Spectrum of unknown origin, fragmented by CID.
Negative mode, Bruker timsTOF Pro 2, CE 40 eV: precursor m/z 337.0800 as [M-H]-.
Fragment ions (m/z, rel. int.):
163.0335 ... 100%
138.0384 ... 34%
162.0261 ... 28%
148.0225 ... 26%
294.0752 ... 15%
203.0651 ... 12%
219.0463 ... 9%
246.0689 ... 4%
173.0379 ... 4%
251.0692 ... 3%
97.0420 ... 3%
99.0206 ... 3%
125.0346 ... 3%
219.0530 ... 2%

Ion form [M-H]-; neutral M computed as 337.0800 + 1.0073 = 338.0873.
Formula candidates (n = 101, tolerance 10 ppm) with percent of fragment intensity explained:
C14H18N4O2S2 +0.5 ppm, 97%
C12H20FN2O4PS +2.2 ppm, 95%
C9H13F3N8OS -3.7 ppm, 97%
C11H16F2N4O4S +3.7 ppm, 97%
Rather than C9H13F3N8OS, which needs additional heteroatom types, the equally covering C14H18N4O2S2 is selected (+0.5 ppm, RDBE 8).
Observed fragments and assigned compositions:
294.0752 C13H16N3OS2-, loss of isocyanic acid (CHNO)
246.0689 C12H12N3OS-, loss of C2H5NOS
203.0651 C11H11N2S-, loss of C3H6N2O2S
173.0379 C6H9N2O2S-, loss of C8H8N2S
163.0335 C8H7N2S-, loss of C6H10N2O2S
162.0261 C8H6N2S-, loss of C6H11N2O2S
148.0225 C8H6NS-, loss of C6H11N3O2S
Structural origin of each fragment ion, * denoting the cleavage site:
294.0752 *NC(CCSC)C(=O)Nc1nc2c(C)cccc2s1
246.0689 *CCC(N*)C(=O)Nc1nc2c(C)cccc2s1
173.0379 *C(=O)C(CCSC)NC(N)=O
163.0335 *Nc1nc2c(C)cccc2s1
Answer: 2-(carbamoylamino)-N-(4-methyl-1,3-benzothiazol-2-yl)-4-(methylsulfanyl)butanamide; C14H18N4O2S2; CSCCC(NC(N)=O)C(=O)Nc1nc2c(C)cccc2s1
